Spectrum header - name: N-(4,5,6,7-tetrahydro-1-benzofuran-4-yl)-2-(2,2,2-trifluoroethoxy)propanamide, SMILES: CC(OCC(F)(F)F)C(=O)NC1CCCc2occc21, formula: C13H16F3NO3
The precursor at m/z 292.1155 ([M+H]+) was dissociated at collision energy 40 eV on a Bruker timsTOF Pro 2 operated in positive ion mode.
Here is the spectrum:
77.0410 6
83.0869 2
91.0572 6
93.0704 6
103.0550 10
110.0978 3
121.0650 100
